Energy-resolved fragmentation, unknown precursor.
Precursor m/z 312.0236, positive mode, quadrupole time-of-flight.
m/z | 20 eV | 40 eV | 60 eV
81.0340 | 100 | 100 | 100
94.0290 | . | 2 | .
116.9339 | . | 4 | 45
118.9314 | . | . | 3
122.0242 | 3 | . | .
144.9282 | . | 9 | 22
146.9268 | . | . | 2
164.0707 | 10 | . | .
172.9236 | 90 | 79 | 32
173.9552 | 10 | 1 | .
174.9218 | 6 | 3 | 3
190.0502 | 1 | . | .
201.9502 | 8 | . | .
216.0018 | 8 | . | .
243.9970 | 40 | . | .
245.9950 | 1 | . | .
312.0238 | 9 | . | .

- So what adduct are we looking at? [M+H]+
- MS2 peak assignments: 243.9970 C9H11BrNO2+; 172.9236 C5H2BrO2+; 164.0707 C9H10NO2+; 144.9282 C4H2BrO+; 116.9339 C3H2Br+; 81.0340 C5H5O+
- Which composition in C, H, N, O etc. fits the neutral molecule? C13H14BrNO3
- Please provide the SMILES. CC(C)N(Cc1ccco1)C(=O)c1coc(Br)c1
